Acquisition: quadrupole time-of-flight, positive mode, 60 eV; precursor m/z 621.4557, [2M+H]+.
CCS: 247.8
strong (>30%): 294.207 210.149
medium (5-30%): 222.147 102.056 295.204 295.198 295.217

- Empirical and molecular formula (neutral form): C17H30N2O3
- Note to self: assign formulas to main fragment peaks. 295.204 C16H27N2O3+, 294.207 C17H28NO3+, 210.149 C12H20NO2+, 102.056 C4H8NO2+
- Suggested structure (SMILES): NC1CC2CCCC(C1)C2NC(=O)CCOC1CCOCC1
